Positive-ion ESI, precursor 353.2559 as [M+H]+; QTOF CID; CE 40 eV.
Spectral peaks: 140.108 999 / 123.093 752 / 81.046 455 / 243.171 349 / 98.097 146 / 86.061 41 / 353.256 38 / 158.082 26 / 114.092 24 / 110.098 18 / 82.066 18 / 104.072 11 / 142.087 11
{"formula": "C18H32N4O3", "groups": "amide; tertiary amine; morpholine; imidazole", "smiles": "C(=O)(COCC1CN(Cc2nccn2C(C)C)CC(C)(C)O1)N(C)C"}
